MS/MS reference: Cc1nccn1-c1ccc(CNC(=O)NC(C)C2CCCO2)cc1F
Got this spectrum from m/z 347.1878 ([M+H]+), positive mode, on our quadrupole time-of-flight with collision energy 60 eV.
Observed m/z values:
81.045 (66, C4H5N2+), 101.039 (39), 109.045 (34, C7H6F+), 122.053 (34), 128.050 (125), 134.040 (35, C8H5FN+), 135.049 (60, C8H6FN+), 136.056 (43, C8H7FN+), 148.056 (999), 175.067 (49, C10H8FN2+), 176.075 (50, C10H9FN2+), 189.083 (23, C11H10FN2+), 190.090 (976, C11H11FN2+), 204.094 (32, C11H11FN3+), 206.109 (80, C11H13FN3+), 232.089 (979, C12H11FN3O+)
CCS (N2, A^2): 190.4
